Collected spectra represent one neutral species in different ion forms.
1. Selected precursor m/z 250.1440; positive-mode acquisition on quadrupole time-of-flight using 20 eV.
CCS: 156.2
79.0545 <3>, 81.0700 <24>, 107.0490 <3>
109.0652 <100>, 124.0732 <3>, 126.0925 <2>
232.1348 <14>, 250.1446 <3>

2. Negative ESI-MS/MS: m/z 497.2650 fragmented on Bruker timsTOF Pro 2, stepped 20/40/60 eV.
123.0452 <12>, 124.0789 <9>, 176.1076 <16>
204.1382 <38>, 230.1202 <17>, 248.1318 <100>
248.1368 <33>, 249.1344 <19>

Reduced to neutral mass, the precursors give 249.1367 from 250.1440 as [M+H]+; 249.1361 from 497.2650 as [2M-H]-.
Question: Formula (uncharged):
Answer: C14H19NO3
Question: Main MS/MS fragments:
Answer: from the [2M-H]- precursor, 230.1202 C14H16NO2-; 204.1382 C13H18NO-; 176.1076 C11H14NO-; 123.0452 C7H7O2-
Question: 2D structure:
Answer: O=C(O)C1CC1C1CC1NC(=O)C12CCCC1C2
